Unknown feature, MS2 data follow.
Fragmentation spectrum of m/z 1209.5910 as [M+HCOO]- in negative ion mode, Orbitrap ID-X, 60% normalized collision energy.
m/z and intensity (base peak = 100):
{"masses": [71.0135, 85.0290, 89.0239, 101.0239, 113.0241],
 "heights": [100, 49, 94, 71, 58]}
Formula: C56H92O25
Name: Glyco-diosgenin
Smiles: CC1CCC2(OC1)OC1CC3C4CC=C5CC(OCCC(COC6OC(CO)C(OC7OC(CO)C(O)C(O)C7O)C(O)C6O)COC6OC(CO)C(OC7OC(CO)C(O)C(O)C7O)C(O)C6O)CCC5(C)C4CCC3(C)C1C2C
